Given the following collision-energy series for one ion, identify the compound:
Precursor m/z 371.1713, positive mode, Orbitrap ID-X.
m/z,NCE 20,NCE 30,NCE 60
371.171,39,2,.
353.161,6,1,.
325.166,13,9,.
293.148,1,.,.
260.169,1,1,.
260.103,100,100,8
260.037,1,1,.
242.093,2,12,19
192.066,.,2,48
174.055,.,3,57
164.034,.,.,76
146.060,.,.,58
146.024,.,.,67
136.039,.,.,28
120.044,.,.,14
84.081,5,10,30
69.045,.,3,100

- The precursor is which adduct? [M+H]+
- Note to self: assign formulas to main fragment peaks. 325.166 C18H21N4O2+; 242.093 C13H12N3O2+; 192.066 C10H10NO3+; 174.055 C10H8NO2+; 146.060 C9H8NO+; 146.024 C8H4NO2+; 136.039 C7H6NO2+; 120.044 C7H6NO+
- Formula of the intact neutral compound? C19H22N4O4
- Give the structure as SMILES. O=C(CCn1ccnc1)Nc1cccc(C(=O)N2CCCCC2C(=O)O)c1
